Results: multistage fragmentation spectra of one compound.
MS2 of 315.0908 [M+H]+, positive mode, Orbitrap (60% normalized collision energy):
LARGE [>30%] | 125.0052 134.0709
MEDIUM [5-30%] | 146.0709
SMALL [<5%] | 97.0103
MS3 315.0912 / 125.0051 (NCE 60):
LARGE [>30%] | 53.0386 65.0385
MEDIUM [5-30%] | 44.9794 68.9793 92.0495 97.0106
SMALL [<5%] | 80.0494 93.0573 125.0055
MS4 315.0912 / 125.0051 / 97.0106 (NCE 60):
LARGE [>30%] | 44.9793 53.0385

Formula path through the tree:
C15H15N4O2S+, minus C9H10N4O gives C6H5OS+, minus CO gives C5H5S+
{"formula": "C15H14N4O2S", "smiles": "Cc1ccsc1C(=O)NCC(=O)Nc1nc2ccccc2[nH]1", "name": "N-(1H-1,3-BENZODIAZOL-2-YL)-2-[(3-METHYLTHIOPHEN-2-YL)FORMAMIDO]ACETAMIDE"}
